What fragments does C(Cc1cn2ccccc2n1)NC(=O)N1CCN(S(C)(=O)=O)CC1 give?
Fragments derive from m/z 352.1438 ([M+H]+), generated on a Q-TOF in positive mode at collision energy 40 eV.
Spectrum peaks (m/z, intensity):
**medium [5-30%]** 145.077 [C9H9N2+] 132.069 [C8H8N2+]
**large [30-100%]** 188.083 [C10H10N3O+]
CCS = 171.8
